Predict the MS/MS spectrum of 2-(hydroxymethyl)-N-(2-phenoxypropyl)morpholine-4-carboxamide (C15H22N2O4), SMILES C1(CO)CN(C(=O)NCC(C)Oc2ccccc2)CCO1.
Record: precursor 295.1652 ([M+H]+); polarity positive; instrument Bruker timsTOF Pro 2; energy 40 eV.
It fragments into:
strong (>30%): 118.0871 [C5H12NO2+] 100.0767 [C5H10NO+] 201.1243 [C9H17N2O3+]
medium (5-30%): 144.0658 [C6H10NO3+] 114.0558 [C5H8NO2+] 70.0301 [C3H4NO+] 74.0596 [C3H8NO+] 82.0654 [C5H8N+] 88.0398 [C3H6NO2+] 88.0750 [C4H10NO+] 86.0614 [C4H8NO+]
weak (<5%): 126.0549 [C6H8NO2+] 127.0862 [C6H11N2O+] 100.0404 [C4H6NO2+] 105.0686
